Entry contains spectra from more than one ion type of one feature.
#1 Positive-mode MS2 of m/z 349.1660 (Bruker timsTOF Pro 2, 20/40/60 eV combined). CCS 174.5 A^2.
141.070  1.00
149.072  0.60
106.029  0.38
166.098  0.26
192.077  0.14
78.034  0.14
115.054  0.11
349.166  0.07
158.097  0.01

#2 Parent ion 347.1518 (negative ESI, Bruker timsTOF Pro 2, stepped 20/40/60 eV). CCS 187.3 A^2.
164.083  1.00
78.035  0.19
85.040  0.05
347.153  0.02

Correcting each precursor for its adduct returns 348.1587 from 349.1660 as [M+H]+; 348.1591 from 347.1518 as [M-H]-.
Which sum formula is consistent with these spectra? C20H20N4O2. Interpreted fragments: from the [M+H]+ precursor, 192.077 C9H10N3O2+, 166.098 C8H12N3O+, 149.072 C8H9N2O+, 141.070 C11H9+, 106.029 C6H4NO+. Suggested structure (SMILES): O=C(NCCNC(=O)c1cccnc1)NCc1ccc2ccccc2c1. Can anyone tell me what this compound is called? N-[2-({[(naphthalen-2-yl)methyl]carbamoyl}amino)ethyl]pyridine-3-carboxamide.
